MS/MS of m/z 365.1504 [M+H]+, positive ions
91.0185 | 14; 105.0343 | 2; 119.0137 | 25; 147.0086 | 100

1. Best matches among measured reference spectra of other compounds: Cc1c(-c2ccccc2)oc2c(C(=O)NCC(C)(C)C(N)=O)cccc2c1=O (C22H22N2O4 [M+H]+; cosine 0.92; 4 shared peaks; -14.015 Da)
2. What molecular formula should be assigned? C21H20N2O4
3. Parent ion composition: C21H21N2O4+
4. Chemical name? 4-[(3-methyl-4-oxo-2-phenyl-4H-chromen-8-yl)formamido]butanamide
5. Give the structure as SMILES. Cc1c(-c2ccccc2)oc2c(C(=O)NCCCC(N)=O)cccc2c1=O
6. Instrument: Bruker timsTOF Pro 2
7. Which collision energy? 60 eV
8. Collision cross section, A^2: 187.8
